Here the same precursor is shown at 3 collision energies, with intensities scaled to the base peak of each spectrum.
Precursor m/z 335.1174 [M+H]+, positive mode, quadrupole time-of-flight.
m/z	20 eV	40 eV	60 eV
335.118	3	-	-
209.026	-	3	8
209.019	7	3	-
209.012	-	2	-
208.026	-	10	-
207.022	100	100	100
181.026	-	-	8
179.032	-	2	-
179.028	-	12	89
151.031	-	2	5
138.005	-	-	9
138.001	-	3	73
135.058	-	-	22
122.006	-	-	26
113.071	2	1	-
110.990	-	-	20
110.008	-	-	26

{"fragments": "207.022 C9H7N2O2S+; 179.028 C8H7N2OS+", "formula": "C15H18N4O3S", "smiles": "n1cn(C)c(=O)c2c(C)c(C(=O)N3CCN(C(C)=O)CC3)sc12", "name": "6-(4-acetylpiperazine-1-carbonyl)-3,5-dimethyl-3H,4H-thieno[2,3-d]pyrimidin-4-one"}
